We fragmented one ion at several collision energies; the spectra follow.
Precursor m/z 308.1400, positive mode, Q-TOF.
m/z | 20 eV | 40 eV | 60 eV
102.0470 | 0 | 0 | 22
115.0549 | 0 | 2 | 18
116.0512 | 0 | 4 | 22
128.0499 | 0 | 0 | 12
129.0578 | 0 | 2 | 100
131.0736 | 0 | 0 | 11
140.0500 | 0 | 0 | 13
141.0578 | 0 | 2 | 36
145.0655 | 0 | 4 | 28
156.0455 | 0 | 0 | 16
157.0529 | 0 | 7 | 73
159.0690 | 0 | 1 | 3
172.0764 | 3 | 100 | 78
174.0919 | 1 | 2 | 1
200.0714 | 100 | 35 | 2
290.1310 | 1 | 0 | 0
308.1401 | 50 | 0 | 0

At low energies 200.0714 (C12H10NO2+) dominates the spectrum; 129.0578 (C9H7N+) does so at high energies.
- Ion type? [M+H]+
- What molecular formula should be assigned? C18H17N3O2
- Proposed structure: COc1ccc2cc(C(=O)NCc3ccccn3)c(C)nc2c1
